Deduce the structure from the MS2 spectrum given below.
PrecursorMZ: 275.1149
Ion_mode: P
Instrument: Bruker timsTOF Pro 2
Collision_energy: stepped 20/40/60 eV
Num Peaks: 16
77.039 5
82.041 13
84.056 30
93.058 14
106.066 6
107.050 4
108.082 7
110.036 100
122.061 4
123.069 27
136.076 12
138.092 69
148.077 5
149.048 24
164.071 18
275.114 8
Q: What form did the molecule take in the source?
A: [M+H]+
Q: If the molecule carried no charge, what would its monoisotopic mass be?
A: 274.1066
Q: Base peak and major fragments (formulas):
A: 138.092 C8H12NO+; 110.036 C4H4N3O+; 84.056 C3H6N3+
Q: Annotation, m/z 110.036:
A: C4H4N3O+
Q: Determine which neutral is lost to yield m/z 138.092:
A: C5H3N3O2
Q: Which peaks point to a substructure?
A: 77.039 = phenyl
Q: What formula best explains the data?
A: C13H14N4O3
Q: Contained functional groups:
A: amide, methoxy, benzene ring, pyrazole
Q: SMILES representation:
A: COc1ccc(C)cc1NC(=O)C(=O)Nc1cc[nH]n1
Q: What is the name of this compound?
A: N'-(2-methoxy-5-methylphenyl)-N-(1H-pyrazol-3-yl)ethanediamide
